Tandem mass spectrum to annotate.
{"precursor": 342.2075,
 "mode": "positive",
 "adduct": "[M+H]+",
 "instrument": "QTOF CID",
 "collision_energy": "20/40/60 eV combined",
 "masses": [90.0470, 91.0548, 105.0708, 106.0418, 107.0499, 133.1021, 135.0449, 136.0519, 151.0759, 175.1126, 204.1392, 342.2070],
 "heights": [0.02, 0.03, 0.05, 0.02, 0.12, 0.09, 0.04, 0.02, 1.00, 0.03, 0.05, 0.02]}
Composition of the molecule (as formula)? C21H27NO3. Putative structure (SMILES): C(C)(C)(CC(=O)NCc1ccc(OC)c(OC)c1)c1ccc(C)cc1. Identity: N-[(3,4-dimethoxyphenyl)methyl]-3-methyl-3-(4-methylphenyl)butanamide.
